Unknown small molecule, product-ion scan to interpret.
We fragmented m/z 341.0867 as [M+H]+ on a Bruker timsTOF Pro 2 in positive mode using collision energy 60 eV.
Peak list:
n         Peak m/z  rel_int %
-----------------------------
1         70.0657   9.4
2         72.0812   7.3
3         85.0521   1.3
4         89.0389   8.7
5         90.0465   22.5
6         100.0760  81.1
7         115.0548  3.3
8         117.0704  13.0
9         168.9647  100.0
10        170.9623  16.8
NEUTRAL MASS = 340.0786
PRECURSOR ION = C15H22BrN2O2+
FRAGMENTS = 117.0704 C9H9+, 115.0548 C9H7+, 100.0760 C5H10NO+, 72.0812 C4H10N+, 70.0657 C4H8N+
DIAGNOSTIC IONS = 100.0760 = methylene-morpholinium
FORMULA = C15H21BrN2O2
SMILES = CN1CCOCC1C(=O)NC(C)(C)c1ccccc1Br
